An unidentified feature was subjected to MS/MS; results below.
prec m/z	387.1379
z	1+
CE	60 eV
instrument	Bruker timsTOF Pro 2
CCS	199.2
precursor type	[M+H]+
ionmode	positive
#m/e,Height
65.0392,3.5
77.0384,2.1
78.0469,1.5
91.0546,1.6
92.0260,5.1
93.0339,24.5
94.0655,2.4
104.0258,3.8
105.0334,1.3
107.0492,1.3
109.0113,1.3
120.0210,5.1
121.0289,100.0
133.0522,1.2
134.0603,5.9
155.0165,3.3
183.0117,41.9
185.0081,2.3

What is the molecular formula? C20H22N2O4S. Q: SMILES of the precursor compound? CS(=O)(=O)c1ccc(C(=O)N2CCCC(C(=O)Nc3ccccc3)C2)cc1.
